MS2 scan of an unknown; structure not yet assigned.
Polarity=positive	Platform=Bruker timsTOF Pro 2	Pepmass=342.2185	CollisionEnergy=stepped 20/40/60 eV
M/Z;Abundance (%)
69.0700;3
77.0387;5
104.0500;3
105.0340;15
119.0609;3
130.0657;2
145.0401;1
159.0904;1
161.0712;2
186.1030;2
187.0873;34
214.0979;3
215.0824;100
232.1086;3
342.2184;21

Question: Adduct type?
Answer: [M+H]+
Question: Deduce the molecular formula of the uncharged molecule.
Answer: C20H27N3O2
Question: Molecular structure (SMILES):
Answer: O=C(CCCc1nnc(-c2ccccc2)o1)NC1CCCCCCC1
Question: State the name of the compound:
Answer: N-cyclooctyl-4-(5-phenyl-1,3,4-oxadiazol-2-yl)butanamide
